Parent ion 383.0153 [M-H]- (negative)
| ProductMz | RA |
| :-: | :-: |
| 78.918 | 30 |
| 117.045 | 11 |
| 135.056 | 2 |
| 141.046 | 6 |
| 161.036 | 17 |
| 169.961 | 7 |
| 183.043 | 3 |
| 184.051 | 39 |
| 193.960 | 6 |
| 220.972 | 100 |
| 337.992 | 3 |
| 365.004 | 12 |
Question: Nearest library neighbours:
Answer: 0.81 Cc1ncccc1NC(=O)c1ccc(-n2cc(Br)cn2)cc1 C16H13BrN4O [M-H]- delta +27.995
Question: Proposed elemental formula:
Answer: C17H13BrN4O2
Question: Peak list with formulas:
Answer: 365.004 C17H10BrN4O-; 220.972 C9H6BrN2-; 184.051 C10H6N3O-; 161.036 C8H5N2O2-; 78.918 Br-
Question: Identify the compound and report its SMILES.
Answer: NC(=O)c1ccccc1NC(=O)c1cnn(-c2cccc(Br)c2)c1
Question: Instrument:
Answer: Bruker timsTOF Pro 2
Question: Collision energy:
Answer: 40 eV
Question: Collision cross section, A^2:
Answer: 196.8
